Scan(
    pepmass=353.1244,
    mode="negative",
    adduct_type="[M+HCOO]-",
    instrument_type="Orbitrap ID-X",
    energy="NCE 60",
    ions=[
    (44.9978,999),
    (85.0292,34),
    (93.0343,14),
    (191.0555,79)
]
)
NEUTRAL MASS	308.1260
FORMULA	C16H20O6
PRECURSOR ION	C17H21O8-
CLASS	Lipids and lipid-like molecules > Prenol lipids > Terpene lactones
NP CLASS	Terpenoids > Sesquiterpenoids > Elemane sesquiterpenoids
GROUPS	ester, lactone, alcohol, methoxy
SMILES	C=CC12COC(=O)C(=C)C1C(O)C(C(=C)C(=O)OC)C(O)C2
NAME	12-Methoxyvernolepin
REPORTED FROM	Baccharoides lasiopus
